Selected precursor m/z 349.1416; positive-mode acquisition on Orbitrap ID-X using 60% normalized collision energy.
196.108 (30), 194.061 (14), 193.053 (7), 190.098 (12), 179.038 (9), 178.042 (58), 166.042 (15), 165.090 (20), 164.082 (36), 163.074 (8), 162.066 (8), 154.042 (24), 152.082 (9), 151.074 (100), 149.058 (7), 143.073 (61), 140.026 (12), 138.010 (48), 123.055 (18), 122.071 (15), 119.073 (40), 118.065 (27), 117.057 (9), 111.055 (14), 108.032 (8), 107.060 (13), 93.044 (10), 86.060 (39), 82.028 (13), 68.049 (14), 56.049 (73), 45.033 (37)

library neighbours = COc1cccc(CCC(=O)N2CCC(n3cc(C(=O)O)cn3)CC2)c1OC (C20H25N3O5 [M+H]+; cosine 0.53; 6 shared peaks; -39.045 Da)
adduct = [M+H]+
formula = C17H21ClN4O2
precursor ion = C17H22ClN4O2+
smiles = COCc1nc(OC)cc(N2CCN(c3cccc(Cl)c3)CC2)n1
